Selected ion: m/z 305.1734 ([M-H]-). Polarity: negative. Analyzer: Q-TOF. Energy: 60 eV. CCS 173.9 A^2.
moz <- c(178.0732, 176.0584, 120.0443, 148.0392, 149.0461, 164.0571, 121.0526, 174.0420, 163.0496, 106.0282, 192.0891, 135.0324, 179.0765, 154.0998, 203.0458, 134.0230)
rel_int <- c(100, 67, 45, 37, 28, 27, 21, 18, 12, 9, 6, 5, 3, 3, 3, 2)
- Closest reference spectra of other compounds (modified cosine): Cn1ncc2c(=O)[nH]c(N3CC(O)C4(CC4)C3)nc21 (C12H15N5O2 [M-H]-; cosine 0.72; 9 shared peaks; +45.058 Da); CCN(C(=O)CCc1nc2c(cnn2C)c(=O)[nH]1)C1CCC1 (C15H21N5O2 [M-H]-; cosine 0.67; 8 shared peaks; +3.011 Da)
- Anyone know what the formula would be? C14H22N6O2
- Identify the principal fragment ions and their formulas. 178.0732 C7H8N5O-; 176.0584 C7H6N5O-; 164.0571 C6H6N5O-; 149.0461 C6H5N4O-; 121.0526 C5H5N4-
- Structure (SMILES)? CCN(CC(=O)NC(C)(C)C)c1nc2c(cnn2C)c(=O)[nH]1
- What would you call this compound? N-tert-butyl-2-[ethyl({1-methyl-4-oxo-1H,4H,5H-pyrazolo[3,4-d]pyrimidin-6-yl})amino]acetamide
